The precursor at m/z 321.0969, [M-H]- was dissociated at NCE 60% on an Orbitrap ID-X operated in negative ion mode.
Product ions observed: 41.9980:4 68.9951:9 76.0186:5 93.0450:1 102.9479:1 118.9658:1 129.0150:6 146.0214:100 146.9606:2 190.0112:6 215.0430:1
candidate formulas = C15H13F3N4O (+0.1 ppm), C8H20ClFN4O6 (-4.2 ppm), C12H19F5O2S (+4.9 ppm); 35 CHNOPSFCl formulas within 5 ppm
formula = C15H13F3N4O
fragments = 76.0186 C5H2N-, 68.9951 CF3-, 41.9980 CNO-
diagnostic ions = 41.9980 = cyanate
smiles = O=C(NC1CN(c2ccccn2)C1)c1ccc(C(F)(F)F)nc1
